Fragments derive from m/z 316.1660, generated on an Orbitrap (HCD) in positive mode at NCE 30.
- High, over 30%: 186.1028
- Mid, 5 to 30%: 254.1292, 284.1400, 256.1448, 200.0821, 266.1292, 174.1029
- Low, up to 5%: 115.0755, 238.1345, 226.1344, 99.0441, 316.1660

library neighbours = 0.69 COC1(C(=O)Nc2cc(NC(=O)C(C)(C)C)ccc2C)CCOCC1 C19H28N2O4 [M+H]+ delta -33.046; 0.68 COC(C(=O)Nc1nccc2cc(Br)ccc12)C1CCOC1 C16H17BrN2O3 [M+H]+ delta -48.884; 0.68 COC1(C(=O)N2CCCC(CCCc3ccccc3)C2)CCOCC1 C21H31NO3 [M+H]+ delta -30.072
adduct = [M+H]+
formula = C17H21N3O3
fragments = 284.1400 C16H18N3O2+; 254.1292 C15H16N3O+; 186.1028 C11H12N3+
smiles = COC1(C(=O)Nc2cc(C)n(-c3ccccc3)n2)CCOCC1
